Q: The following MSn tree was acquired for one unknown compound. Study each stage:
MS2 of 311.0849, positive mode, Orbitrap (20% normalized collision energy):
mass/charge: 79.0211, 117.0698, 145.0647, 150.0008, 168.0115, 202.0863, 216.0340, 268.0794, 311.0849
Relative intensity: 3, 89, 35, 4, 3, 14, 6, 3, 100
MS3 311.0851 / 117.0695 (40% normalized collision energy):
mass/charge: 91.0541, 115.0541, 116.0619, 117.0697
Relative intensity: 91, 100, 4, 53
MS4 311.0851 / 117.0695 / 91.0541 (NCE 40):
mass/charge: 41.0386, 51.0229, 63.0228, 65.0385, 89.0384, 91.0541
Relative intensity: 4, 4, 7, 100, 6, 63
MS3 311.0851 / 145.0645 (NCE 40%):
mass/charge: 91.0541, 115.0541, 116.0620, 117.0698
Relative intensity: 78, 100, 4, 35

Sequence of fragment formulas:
C17H15N2O2S+, minus C8H6N2O2S gives C9H9+, minus C2H2 gives C7H7+
C17H15N2O2S+, minus C7H6N2OS gives C10H9O+
ADDUCT: [M+H]+
FORMULA: C17H14N2O2S
SMILES: O=C(Nc1cc(-c2ccsc2)no1)C1(c2ccccc2)CC1
NAME: 1-PHENYL-N-[3-(THIOPHEN-3-YL)-1,2-OXAZOL-5-YL]CYCLOPROPANE-1-CARBOXAMIDE
